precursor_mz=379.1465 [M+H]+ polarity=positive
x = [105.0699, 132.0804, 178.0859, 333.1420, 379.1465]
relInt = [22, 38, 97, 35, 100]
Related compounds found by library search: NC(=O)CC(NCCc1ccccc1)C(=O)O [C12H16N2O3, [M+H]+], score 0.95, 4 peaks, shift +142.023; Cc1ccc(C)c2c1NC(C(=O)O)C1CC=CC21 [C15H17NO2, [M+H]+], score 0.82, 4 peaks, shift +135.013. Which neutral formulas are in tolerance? C19H20F2N2O4 (+0.3 ppm), C11H22ClF3N6O3 (-0.5 ppm), C16H21F3N2O5 (-2.7 ppm), C12H27ClN2O9 (-3.4 ppm), C9H21F3N8O3S (-4.5 ppm); 63 CHNOPSFCl formulas within 5 ppm. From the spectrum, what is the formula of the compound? C19H20F2N2O4. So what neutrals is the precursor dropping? CH2O2 (formic acid (or H2O + CO)) to 333.1420. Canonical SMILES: O=C(CC(NCCc1ccccc1)C(=O)O)Nc1ccc(OC(F)F)cc1. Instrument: Orbitrap ID-X. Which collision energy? NCE 20.
